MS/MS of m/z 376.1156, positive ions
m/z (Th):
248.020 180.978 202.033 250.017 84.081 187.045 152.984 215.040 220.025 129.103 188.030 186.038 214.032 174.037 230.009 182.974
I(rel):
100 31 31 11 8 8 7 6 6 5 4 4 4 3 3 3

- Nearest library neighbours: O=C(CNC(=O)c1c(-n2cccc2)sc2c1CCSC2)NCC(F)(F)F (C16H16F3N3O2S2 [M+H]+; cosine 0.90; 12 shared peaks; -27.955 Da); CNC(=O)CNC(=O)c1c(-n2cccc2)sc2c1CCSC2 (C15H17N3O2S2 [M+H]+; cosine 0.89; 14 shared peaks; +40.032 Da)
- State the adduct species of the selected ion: [M+H]+
- Give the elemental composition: C18H21N3O2S2
- Precursor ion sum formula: C18H22N3O2S2+
- Structure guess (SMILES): O=C(NC1CCCCNC1=O)c1c(-n2cccc2)sc2c1CCSC2
- Which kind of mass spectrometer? Bruker timsTOF Pro 2
- CE: 40 eV
- CCS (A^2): 186.4
